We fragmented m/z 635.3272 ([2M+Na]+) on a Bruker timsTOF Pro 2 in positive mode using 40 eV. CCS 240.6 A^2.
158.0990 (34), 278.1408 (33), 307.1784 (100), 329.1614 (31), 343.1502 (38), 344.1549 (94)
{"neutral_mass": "306.1692", "formula": "C15H22N4O3", "precursor_ion": "C30H44N8NaO6+"}
